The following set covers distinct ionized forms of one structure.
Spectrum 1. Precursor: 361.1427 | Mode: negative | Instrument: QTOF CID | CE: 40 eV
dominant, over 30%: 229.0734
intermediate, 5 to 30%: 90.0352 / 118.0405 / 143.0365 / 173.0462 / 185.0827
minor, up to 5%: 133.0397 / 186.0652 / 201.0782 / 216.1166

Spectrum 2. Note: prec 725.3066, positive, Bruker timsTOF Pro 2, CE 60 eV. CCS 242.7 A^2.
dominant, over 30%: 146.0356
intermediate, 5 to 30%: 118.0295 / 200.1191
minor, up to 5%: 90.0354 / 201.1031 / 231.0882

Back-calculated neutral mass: 362.1500 from 361.1427 as [M-H]-; 362.1497 from 725.3066 as [2M+H]+.
- What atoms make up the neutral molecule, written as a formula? C19H18N6O2
- MS2 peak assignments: from the [2M+H]+ precursor, 201.1031 C12H13N2O+, 200.1191 C12H14N3+, 146.0356 C7H4N3O+, 118.0295 C7H4NO+
- Propose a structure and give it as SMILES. N#CCc1ccc(NC(=O)CCCNC(=O)c2ccc3[nH]nnc3c2)cc1
- Proper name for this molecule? 4-[(1H-1,2,3-benzotriazol-5-yl)formamido]-N-[4-(cyanomethyl)phenyl]butanamide
